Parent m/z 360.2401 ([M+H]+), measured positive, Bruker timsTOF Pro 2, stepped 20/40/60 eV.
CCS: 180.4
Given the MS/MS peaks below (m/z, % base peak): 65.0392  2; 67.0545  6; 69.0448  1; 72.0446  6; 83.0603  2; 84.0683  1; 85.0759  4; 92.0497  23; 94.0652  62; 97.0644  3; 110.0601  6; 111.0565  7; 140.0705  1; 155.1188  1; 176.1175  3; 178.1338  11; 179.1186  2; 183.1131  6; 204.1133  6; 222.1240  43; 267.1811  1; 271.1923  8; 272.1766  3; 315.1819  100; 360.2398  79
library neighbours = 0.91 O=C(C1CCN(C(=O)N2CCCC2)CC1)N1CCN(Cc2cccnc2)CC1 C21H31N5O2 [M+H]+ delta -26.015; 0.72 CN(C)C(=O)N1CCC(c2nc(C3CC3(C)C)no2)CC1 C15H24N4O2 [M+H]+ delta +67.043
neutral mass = 359.2321
formula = C19H29N5O2
fragments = 315.1819 C17H23N4O2+; 271.1923 C16H23N4+; 222.1240 C11H16N3O2+; 178.1338 C10H16N3+; 111.0565 C5H7N2O+; 94.0652 C6H8N+; 92.0497 C6H6N+; 67.0545 C5H7+
smiles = CN(C)C(=O)N1CCC(C(=O)N2CCN(Cc3cccnc3)CC2)CC1
